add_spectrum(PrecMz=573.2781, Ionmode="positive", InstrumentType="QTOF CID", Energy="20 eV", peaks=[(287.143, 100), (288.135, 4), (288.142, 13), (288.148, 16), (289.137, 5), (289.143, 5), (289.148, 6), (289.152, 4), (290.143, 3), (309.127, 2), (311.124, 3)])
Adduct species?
[2M+H]+
Mass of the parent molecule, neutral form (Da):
286.1351
Determine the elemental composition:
C13H22N2O3S
